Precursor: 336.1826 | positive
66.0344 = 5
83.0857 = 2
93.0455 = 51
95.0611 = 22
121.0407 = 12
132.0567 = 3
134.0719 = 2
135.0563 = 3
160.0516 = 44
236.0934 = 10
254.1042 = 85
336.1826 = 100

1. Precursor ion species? [M+H]+
2. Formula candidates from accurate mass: C19H21N5O (+2.1 ppm), C11H25F4N5S (-4.0 ppm), C16H27F2NO2S (+6.8 ppm), C13H26ClN5O3 (+8.7 ppm), C17H31Cl2NO (-8.8 ppm); 26 CHNOPSFCl formulas within 10 ppm
3. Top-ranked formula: C19H21N5O
4. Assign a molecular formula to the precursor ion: C19H22N5O+
5. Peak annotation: 254.1042 C13H12N5O+, 236.0934 C13H10N5+, 160.0516 C8H6N3O+, 132.0567 C7H6N3+, 121.0407 C6H5N2O+, 95.0611 C5H7N2+, 93.0455 C5H5N2+
6. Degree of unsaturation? 12
7. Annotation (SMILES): Cc1cnc(C(=O)Nc2nc3ccccc3n2C2CCCCC2)cn1
8. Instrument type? Bruker timsTOF Pro 2
9. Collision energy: stepped 20/40/60 eV
10. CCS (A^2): 181.4
